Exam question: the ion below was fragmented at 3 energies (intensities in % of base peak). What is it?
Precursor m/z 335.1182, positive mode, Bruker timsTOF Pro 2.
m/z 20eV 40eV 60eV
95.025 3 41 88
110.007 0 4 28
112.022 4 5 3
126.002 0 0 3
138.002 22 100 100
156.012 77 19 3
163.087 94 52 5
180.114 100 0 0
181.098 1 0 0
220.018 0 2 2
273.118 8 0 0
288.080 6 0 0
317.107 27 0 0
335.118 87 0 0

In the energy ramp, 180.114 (C9H14N3O+) starts as the base peak and 138.002 (C6H4NOS+) ends as it.
Adduct: [M+H]+
Formula: C15H18N4O3S
Smiles: O=C(O)c1csc(CCNC(=O)c2ccn(C3CCCC3)n2)n1
